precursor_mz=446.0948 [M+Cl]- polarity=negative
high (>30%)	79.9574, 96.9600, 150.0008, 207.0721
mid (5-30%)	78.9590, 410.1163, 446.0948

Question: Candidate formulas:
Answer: C21H21N3O4S (+0.3 ppm), C13H20ClF6N5O (-1.6 ppm), C12H27ClFN3O7S (+2.8 ppm), C14H18FN9O3S (+4.0 ppm); 89 CHNOPSFCl formulas within 5 ppm
Question: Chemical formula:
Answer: C21H21N3O4S
Question: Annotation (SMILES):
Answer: CCCCC(=O)Nc1ccc(SCc2nnc(-c3ccc4c(c3)OCO4)o2)cc1
Question: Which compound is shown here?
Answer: N-[4-({[5-(2H-1,3-BENZODIOXOL-5-YL)-1,3,4-OXADIAZOL-2-YL]METHYL}SULFANYL)PHENYL]PENTANAMIDE
Question: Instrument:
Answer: Orbitrap ID-X, MSn scans merged into one pseudo-MS2
Question: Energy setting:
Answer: NCE 15/20/40/60 merged
